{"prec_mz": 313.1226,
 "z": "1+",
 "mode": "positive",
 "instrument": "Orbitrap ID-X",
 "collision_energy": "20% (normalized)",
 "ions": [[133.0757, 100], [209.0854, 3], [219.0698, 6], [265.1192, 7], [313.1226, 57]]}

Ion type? [M+H]+. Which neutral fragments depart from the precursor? CH4S (methanethiol) to 265.1192. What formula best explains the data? C15H16N6S. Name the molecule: 4-{methyl[1-(pyridin-2-yl)azetidin-3-yl]amino}-2-(methylsulfanyl)pyrimidine-5-carbonitrile. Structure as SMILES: CSc1ncc(C#N)c(N(C)C2CN(c3ccccn3)C2)n1.
